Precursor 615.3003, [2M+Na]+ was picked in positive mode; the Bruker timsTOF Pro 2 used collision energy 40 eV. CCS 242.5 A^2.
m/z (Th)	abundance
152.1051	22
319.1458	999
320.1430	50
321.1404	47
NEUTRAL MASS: 296.1558
FORMULA: C15H24N2O2S
SMILES: CC(Cc1ccsc1)NC(=O)NC1CCCCC1CO
NAME: 1-[2-(hydroxymethyl)cyclohexyl]-3-[1-(thiophen-3-yl)propan-2-yl]urea
